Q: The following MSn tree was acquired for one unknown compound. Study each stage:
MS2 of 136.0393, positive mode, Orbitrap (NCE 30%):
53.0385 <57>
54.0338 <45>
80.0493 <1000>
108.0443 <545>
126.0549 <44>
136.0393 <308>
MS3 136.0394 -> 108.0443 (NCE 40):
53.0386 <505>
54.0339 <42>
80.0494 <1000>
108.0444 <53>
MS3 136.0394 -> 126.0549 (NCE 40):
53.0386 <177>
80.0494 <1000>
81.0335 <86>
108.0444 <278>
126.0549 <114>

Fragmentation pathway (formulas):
C7H6NO2+ -(CO)-> C6H6NO+
Q: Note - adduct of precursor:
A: [M+H-H2O]+
Q: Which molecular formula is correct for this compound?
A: C7H7NO3
Q: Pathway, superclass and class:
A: Amino acids and Peptides > Small peptides > Aminoacids
Q: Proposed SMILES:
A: Nc1c(O)cccc1C(=O)O
Q: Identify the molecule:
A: 2-Amino-3-hydroxybenzoic acid
